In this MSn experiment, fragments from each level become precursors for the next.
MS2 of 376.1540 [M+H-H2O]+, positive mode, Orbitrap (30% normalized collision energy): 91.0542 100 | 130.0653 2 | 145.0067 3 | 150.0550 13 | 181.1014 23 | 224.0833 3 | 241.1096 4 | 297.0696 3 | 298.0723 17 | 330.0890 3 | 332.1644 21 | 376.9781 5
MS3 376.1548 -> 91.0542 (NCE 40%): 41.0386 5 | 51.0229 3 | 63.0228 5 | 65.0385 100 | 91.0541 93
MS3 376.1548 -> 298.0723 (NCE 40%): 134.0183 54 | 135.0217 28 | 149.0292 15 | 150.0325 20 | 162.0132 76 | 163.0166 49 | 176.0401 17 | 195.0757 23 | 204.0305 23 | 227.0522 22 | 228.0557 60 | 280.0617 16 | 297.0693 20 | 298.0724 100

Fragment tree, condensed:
C23H22NO4+ -(C16H15NO4)-> C7H7+
1. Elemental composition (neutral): C23H23NO5
2. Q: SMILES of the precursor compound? C(Oc1ccc(C(O)C(N)C(=O)O)cc1OCc1ccccc1)c1ccccc1
